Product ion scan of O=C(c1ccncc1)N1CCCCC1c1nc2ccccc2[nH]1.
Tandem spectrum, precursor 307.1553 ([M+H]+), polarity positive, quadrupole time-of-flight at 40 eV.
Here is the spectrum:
78.035:210 84.082:166 106.029:999 119.061:156 131.061:55 156.069:45 157.077:85 158.085:38 169.077:43 170.084:39 185.108:286 189.103:68
CCS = 175.2
